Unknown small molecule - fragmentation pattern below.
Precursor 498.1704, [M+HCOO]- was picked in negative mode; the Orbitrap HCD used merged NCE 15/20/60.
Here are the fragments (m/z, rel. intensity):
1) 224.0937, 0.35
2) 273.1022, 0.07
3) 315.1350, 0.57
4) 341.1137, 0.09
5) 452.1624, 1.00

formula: C25H20FN7O
smiles: Cn1cc(-c2ccc3c(Nc4cccc(NC(=O)Nc5cccc(F)c5)c4)ncnc3c2)cn1
name: SP-96
